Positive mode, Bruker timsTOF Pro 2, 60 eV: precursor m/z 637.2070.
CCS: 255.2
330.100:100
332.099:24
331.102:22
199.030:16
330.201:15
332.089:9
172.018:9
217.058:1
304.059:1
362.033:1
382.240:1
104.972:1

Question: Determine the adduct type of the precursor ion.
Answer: [2M+Na]+
Question: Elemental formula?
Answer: C15H18ClN3O2
Question: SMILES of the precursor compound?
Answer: CC(C)Oc1ccc(C(=O)NC(C)c2cc[nH]n2)c(Cl)c1
